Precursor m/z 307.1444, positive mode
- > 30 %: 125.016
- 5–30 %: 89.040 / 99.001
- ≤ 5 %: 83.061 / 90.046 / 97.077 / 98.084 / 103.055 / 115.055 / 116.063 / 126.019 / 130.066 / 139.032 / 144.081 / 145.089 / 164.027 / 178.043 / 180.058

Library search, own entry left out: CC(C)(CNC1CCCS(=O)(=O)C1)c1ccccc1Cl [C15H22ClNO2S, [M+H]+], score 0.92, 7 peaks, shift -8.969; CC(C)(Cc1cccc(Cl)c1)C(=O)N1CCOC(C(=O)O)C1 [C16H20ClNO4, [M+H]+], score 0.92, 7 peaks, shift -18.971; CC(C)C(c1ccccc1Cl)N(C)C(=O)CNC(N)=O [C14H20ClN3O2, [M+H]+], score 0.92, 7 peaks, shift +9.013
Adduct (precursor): [M+H]+
exact_mass_neutral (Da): 306.1360
Possible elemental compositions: C13H23ClF4O (-0.8 ppm), C7H21F2N6O3P (-3.1 ppm), C14H19ClN6 (+3.8 ppm), C17H23O3P (-4.4 ppm), C18H23ClO2 (-5.0 ppm); 32 CHNOPSFCl formulas within 10 ppm
Give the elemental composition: C14H19ClN6
Which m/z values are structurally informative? 125.016 = chlorobenzyl
Compound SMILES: Cn1nnc(CN2CCN(Cc3cccc(Cl)c3)CC2)n1
Instrument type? Bruker timsTOF Pro 2
CE: 60 eV
Collision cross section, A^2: 168.7
